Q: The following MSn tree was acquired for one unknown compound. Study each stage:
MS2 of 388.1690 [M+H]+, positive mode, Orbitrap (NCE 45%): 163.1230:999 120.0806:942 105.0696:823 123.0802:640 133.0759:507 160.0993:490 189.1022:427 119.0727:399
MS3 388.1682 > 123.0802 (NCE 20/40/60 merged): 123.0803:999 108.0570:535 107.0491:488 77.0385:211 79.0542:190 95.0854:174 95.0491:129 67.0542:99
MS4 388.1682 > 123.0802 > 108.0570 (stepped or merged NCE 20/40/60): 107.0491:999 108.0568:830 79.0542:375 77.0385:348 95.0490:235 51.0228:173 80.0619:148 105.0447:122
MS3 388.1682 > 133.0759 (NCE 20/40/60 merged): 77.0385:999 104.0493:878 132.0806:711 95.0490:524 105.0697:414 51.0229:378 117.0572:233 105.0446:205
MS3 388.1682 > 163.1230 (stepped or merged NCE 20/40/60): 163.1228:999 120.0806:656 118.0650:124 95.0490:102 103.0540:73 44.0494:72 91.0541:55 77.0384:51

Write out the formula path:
C20H26N3O3S+ -(C12H17NO3S)-> C8H9N2+
C20H26N3O3S+ -(C10H11NO3S)-> C10H15N2+
Question: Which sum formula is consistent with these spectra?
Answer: C20H25N3O3S
Question: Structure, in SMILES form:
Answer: c1c(C)ccc(C)c1S(=O)(=O)NCC(=O)N1CCN(c2ccccc2)CC1
